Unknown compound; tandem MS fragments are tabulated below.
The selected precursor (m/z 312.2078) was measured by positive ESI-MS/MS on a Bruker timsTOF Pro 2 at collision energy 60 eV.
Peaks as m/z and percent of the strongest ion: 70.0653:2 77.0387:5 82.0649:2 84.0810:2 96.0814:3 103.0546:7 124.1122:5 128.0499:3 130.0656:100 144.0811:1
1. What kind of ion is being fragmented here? [M+H]+
2. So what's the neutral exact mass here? 311.1998
3. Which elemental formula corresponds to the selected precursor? C19H26N3O+
4. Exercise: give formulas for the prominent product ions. 130.0656 C9H8N+, 124.1122 C8H14N+, 77.0387 C6H5+
5. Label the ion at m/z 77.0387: C6H5+
6. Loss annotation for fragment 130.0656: C10H18N2O
7. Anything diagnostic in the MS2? 130.0656 = indolylmethyl (quinolinium); 77.0387 = phenyl
8. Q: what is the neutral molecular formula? C19H25N3O
9. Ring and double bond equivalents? 9
10. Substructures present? amide, tertiary amine, benzene ring, indole, piperidine
11. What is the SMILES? O=C(CCc1c[nH]c2ccccc12)NC1CCN(C2CC2)CC1
12. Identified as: N-(1-cyclopropylpiperidin-4-yl)-3-(1H-indol-3-yl)propanamide
